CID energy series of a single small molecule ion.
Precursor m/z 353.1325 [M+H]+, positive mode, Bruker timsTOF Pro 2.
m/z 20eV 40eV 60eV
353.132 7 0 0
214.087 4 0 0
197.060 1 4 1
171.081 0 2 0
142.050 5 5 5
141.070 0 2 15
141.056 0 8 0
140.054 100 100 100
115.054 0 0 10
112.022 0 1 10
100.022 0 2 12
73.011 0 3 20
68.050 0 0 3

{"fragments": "141.070 C11H9+, 140.054 C7H10NS+, 100.022 C4H6NS+", "formula": "C20H20N2O2S", "smiles": "Cc1csc(C(C)(C)NC(=O)c2cccc(Oc3ccccc3)c2)n1"}
